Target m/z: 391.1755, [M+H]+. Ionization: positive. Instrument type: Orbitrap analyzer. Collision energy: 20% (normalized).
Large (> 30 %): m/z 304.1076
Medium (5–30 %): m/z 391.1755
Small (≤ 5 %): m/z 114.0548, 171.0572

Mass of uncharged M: 390.1692. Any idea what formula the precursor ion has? C22H23N4O3+. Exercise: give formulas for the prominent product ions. 304.1076 C18H14N3O2+. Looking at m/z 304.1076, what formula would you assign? C18H14N3O2+. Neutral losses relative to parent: C4H9NO (morpholine) to 304.1076. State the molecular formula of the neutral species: C22H22N4O3. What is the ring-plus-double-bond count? 14. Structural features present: amide; benzene ring; morpholine; pyrazole. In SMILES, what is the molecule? Cc1c(NC(=O)c2cnn(-c3ccccc3)c2)cccc1C(=O)N1CCOCC1.
